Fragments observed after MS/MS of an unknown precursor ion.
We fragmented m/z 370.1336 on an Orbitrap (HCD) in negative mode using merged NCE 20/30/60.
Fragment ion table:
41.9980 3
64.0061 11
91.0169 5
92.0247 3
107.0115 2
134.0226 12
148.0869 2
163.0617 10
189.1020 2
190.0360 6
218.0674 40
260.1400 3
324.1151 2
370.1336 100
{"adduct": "[M-H]-", "neutral_mass": "371.1416", "precursor_ion": "C18H20N5O2S-", "fragments": "218.0674 C9H8N5O2-, 163.0617 C7H7N4O-, 134.0226 C5H2N4O-", "diagnostic_ions": "41.9980 = cyanate", "formula": "C18H21N5O2S", "rdbe": "11", "groups": "amide, thiophene", "smiles": "CCOc1nccn2c(CNC(=O)C3(c4cccs4)CCCC3)nnc12"}
